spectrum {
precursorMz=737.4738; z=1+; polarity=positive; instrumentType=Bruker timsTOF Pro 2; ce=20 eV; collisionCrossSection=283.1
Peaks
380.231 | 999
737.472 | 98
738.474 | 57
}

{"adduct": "[2M+Na]+", "neutral_mass": "357.2416", "formula": "C21H31N3O2", "precursor_ion": "C42H62N6NaO4+", "rdbe": "8"}
